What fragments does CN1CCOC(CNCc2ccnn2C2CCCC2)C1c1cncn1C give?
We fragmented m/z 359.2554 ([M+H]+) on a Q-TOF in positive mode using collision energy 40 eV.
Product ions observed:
81.045 7 C4H5N2+
83.061 23 C4H7N2+
100.076 6 C5H10NO+
110.072 22 C5H8N3+
112.076 7 C6H10NO+
125.072 100 C6H9N2O+
129.104 4 C6H13N2O+
149.108 33 C9H13N2+
178.134 33 C10H16N3+
182.130 12 C9H16N3O+
CCS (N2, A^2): 195.5
